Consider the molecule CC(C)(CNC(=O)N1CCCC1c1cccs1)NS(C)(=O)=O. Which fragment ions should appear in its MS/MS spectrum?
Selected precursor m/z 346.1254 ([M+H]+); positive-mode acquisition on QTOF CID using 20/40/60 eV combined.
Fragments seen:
<5%: 77.039 / 93.070 / 193.065 / 264.120
5-30%: 72.081 [C4H10N+] / 91.054 / 103.055 / 115.087 [C5H11N2O+] / 135.027 [C8H7S+] / 139.038 / 154.070 [C8H12NS+] / 167.086 / 167.119 [C9H15N2O+] / 346.126 [C14H24N3O3S2+]
>30%: 70.065 [C4H8N+] / 97.011 [C5H5S+] / 137.043 [C8H9S+] / 180.048 [C9H10NOS+] / 251.122 [C13H19N2OS+] / 262.123 [C10H20N3O3S+]
CCS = 170.2
